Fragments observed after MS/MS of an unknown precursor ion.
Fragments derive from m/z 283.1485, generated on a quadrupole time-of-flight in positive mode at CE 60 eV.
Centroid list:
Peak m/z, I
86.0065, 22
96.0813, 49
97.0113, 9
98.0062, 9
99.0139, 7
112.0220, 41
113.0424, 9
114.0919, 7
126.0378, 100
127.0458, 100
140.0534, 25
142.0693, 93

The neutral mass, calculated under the [M+H]+ assumption, is 283.1485 - 1.0073 = 282.1412 Da.
formula_candidates=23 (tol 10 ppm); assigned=C14H22N2O2S; error=+3.6 ppm; rdbe=5
Annotated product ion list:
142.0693 C7H12NS+, loss of C7H11NO2
140.0534 C7H10NS+, loss of C7H13NO2
127.0458 C6H9NS+, loss of C8H14NO2
126.0378 C6H8NS+, loss of C8H15NO2
96.0813 C6H10N+, loss of C8H13NO2S
Formula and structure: C14H22N2O2S; CN(C(=O)c1scnc1C(C)(C)C)C1CCCC1O
